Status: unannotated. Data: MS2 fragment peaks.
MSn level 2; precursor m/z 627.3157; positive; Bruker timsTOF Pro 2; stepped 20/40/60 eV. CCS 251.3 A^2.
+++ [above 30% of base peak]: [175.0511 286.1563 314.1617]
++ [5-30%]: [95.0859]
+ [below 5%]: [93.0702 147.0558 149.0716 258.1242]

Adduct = [2M+H]+
Neutral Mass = 313.1539
Fragments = 314.1617 C16H20N5O2+; 95.0859 C7H11+
Formula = C16H19N5O2
Groups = amide; methoxy; benzene ring; pyrrolidine
Smiles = COc1ccc(C(=O)N2CCC3(CCC3)C2)cc1-n1cnnn1
Name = 6-[4-methoxy-3-(1H-1,2,3,4-tetrazol-1-yl)benzoyl]-6-azaspiro[3.4]octane
